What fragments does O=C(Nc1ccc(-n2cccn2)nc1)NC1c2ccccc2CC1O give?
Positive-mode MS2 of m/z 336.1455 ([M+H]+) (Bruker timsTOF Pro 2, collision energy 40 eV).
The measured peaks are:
(117.058,100)
(119.025,41)
(131.061,24)
(133.041,22)
(133.066,42)
(158.049,36)
(159.056,39)
(160.052,49)
(161.083,53)
(187.062,1000)
CCS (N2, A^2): 181.9
